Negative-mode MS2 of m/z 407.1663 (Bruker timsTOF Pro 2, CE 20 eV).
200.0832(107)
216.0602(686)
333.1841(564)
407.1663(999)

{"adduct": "[M-H]-", "neutral_mass": "408.1732", "candidate_formulas": "C21H24N6OS (+0.8 ppm), C12H24N8O8 (+4.6 ppm), C17H29F5O3S (-5.3 ppm), C14H31Cl2FN4O4 (+7.2 ppm), C16H21F5N6O (+9.5 ppm); 137 CHNOPSFCl formulas within 10 ppm", "formula": "C21H24N6OS", "fragments": "216.0602 C11H10N3S-", "groups": "amide; thioether; benzene ring; pyrazole", "smiles": "O=C(CSc1nc(C2CC2)n(-c2ccccc2)n1)Nc1ccnn1C1CCCC1"}
